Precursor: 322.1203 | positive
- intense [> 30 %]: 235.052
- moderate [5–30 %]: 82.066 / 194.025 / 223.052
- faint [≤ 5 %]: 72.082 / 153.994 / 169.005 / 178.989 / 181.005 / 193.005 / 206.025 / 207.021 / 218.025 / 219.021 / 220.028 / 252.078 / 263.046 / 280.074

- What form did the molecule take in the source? [M+H]+
- Write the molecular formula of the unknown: C13H18F3N3OS
- Best-matching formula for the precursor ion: C13H19F3N3OS+
- Major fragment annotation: 235.052 C9H10F3N2S+, 223.052 C8H10F3N2S+, 181.005 C5H4F3N2S+, 153.994 C4H3F3NS+, 82.066 C5H8N+
- Connectivity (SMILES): CC(C)N1C(=O)CN(c2ncc(C(F)(F)F)s2)CC1(C)C
- Instrument: Bruker timsTOF Pro 2
- Collision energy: 40 eV
- CCS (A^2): 172.0
